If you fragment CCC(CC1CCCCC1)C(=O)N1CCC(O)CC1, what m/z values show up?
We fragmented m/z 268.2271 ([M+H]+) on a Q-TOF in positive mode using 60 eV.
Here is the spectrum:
[84.081] 100 = C5H10N+; [83.086] 48 = C6H11+; [102.092] 19 = C5H12NO+; [69.070] 17 = C5H9+; [138.092] 17 = C8H12NO+; [95.086] 14 = C7H11+; [156.104] 12 = C8H14NO2+; [67.054] 7 = C5H7+; [81.070] 5 = C6H9+; [86.059] 4 = C4H8NO+; [77.039] 3 = C6H5+; [82.065] 3 = C5H8N+; [79.056] 3 = C6H7+; [100.076] 3 = C5H10NO+; [97.102] 2 = C7H13+; [81.035] 2 = C5H5O+; [91.055] 2 = C7H7+; [93.071] 2 = C7H9+
